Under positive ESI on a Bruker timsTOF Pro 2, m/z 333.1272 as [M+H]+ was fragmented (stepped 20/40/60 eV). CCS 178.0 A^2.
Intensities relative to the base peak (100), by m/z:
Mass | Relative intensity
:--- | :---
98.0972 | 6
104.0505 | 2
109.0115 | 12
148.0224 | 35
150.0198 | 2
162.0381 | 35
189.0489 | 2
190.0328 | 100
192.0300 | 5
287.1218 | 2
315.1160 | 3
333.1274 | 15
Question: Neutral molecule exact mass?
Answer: 332.1195
Question: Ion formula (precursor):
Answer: C17H21N2O3S+
Question: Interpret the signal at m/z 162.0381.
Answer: C9H8NS+
Question: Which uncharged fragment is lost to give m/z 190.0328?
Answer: C7H13NO2
Question: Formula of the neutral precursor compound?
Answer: C17H20N2O3S
Question: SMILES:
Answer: O=C(CCc1nc2ccccc2s1)NC1(C(=O)O)CCCCC1
Question: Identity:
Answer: 1-[3-(1,3-benzothiazol-2-yl)propanamido]cyclohexane-1-carboxylic acid
